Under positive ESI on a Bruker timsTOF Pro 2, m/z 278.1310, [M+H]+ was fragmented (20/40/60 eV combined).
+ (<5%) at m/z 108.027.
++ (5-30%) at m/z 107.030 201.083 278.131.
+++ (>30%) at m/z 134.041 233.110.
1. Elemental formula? C14H16FN3O2
2. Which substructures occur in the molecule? amide, methoxy, tertiary amine, nitrile, benzene ring, pyrrolidine, aryl fluoride
3. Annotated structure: COC1CC(C(N)=O)N(Cc2ccc(C#N)cc2F)C1
